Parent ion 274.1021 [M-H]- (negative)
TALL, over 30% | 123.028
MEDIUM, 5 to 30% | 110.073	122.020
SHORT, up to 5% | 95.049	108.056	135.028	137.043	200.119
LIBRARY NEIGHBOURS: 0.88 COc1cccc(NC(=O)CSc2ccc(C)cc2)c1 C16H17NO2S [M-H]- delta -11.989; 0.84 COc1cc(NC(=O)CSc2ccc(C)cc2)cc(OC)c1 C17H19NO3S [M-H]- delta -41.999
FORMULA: C14H17N3OS
FRAGMENTS: 123.028 C7H7S-, 122.020 C7H6S-, 110.073 C5H8N3-
SMILES: Cc1cc(NC(=O)CSc2ccccc2C)n(C)n1
INSTRUMENT: Bruker timsTOF Pro 2
COLLISION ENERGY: 40 eV
CCS: 169.3
